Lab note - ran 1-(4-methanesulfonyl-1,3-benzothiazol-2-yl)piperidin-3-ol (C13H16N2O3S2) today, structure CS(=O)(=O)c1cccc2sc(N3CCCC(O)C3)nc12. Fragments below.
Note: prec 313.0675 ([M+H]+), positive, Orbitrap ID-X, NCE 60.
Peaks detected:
267.0252, 100; 188.0400, 40; 241.0097, 38; 216.0713, 27; 295.0566, 18; 187.0322, 14; 231.0584, 7; 141.0696, 6
